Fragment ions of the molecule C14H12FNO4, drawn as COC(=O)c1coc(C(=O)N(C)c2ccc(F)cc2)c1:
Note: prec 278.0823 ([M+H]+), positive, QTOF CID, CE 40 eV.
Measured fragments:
153.0191 100 C7H5O4+
124.0562 94 C7H7FN+
92.9973 63 C5HO2+
120.9924 53 C6HO3+
85.0283 26 C4H5O2+
152.0511 8 C8H7FNO+
97.0451 8 C6H6F+
96.0372 8 C6H5F+
125.0237 7 C6H5O3+
95.0293 4 C6H4F+
83.0291 4
110.0000 4 C5H2O3+
137.0283 4 C7H4FNO+
166.0503 4 C8H8NO3+
111.0248 4
123.0078 4 C6H3O3+
97.0285 3 C5H5O2+
95.0128 3 C5H3O2+
162.0725 3 C10H9FN+
69.0337 3 C4H5O+
Ion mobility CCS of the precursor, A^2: 156.9
